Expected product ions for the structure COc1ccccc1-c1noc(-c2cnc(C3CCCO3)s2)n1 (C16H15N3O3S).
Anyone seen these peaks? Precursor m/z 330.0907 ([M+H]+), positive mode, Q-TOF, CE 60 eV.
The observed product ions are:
(82.029, 90)  (83.050, 10)  (97.011, 7)  (110.061, 100)  (124.022, 10)  (136.022, 48)  (137.029, 15)  (154.033, 16)
